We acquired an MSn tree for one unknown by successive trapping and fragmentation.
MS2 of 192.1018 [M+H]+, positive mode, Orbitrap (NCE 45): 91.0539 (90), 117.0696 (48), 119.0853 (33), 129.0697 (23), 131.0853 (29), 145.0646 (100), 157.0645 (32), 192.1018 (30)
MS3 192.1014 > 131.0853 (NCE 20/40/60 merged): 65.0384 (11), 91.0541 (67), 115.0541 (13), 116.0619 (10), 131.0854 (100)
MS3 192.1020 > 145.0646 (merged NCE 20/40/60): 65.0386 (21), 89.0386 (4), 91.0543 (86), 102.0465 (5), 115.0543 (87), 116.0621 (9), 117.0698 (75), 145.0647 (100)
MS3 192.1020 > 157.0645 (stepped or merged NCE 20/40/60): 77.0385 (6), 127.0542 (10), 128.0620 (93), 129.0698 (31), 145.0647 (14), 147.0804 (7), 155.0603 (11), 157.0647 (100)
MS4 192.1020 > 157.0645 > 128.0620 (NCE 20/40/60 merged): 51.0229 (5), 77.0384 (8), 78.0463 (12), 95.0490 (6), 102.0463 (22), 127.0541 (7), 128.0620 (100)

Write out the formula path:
C11H14NO2+ -(CH3NO2)-> C10H11+
C11H14NO2+ -(CH5NO)-> C10H9O+
C11H14NO2+ -(H5NO)-> C11H9O+ -(CHO)-> C10H8+
Formula: C11H13NO2
Smiles: O=C(O)c1ccc2c(c1)CCNCC2
